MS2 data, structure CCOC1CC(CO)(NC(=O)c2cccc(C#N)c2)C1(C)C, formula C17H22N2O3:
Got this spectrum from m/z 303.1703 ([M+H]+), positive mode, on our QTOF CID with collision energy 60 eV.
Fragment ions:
74.016 | 0.04 C6H2+; 75.024 | 0.07 C6H3+
77.039 | 0.09 C6H5+; 91.055 | 0.05 C7H7+
94.065 | 0.03 C6H8N+; 102.035 | 1.00 C7H4N+
120.045 | 0.05 C7H6NO+; 130.035 | 0.41
CCS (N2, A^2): 175.4
